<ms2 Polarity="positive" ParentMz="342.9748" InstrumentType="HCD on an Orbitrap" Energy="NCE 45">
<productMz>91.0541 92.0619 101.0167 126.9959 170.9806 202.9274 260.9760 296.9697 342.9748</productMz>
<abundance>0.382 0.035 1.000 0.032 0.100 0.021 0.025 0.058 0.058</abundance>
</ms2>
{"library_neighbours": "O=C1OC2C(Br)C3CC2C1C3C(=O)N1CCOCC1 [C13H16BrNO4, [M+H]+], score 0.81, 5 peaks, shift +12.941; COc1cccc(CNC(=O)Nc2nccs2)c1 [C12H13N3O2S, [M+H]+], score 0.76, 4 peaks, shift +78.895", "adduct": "[M+H]+", "formula": "C12H11BrN2O3S", "fragments": "296.9697 C11H10BrN2OS+, 170.9806 C7H8Br+, 101.0167 C3H5N2S+, 92.0619 C7H8+, 91.0541 C7H7+", "smiles": "O=C(Nc1nccs1)C1C2CC3C(OC(=O)C31)C2Br"}
